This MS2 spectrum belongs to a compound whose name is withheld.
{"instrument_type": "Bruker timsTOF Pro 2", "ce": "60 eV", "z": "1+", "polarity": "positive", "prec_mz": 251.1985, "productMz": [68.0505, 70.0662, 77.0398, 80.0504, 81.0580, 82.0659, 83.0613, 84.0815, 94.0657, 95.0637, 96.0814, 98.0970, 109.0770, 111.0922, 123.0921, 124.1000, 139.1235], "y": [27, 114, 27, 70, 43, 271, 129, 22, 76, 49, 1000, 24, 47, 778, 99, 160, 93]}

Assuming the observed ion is [M+H]+, M is 251.1985 - 1.0073 = 250.1912 Da.
Within 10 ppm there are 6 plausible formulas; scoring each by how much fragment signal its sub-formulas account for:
C14H25F3 +1.6 ppm, 0%
C9H23FN6O -2.1 ppm, 8%
C12H22N6 +2.5 ppm, 76%
C11H27ClN4 -4.8 ppm, 0%
C16H26O2 -8.2 ppm, 0%
In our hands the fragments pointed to C12H22N6: +2.5 ppm, RDBE 5.
Fragment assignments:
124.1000 C7H12N2+, loss of C5H11N4
111.0922 C6H11N2+, loss of C6H12N4
96.0814 C6H10N+, loss of C6H13N5
83.0613 C4H7N2+, loss of C8H16N4
82.0659 C5H8N+, loss of C7H15N5
The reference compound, n1(CCC)nnnc1CN1CCN2CCCC2C1, has the formula C12H22N6.
